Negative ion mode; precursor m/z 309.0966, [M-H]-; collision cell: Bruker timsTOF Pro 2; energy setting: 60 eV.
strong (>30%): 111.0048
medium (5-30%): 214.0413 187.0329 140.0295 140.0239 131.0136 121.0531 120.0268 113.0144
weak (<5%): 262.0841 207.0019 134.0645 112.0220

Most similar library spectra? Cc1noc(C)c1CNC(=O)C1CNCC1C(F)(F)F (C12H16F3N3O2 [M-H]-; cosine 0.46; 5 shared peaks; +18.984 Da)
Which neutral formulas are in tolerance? C14H13F3N4O (-0.9 ppm), C14H19ClN4S (+6.4 ppm), C16H16F2O4 (+7.1 ppm), C11H17ClF2N4O2 (+9.9 ppm); 48 CHNOPSFCl formulas within 10 ppm
Determine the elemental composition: C14H13F3N4O
Which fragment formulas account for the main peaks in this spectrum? 111.0048 C6HF2-
Please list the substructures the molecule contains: amide, benzene ring, piperidine, aryl fluoride
Structure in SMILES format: O=C(c1ccc(F)c(F)c1F)N1CCCCC1c1nc[nH]n1
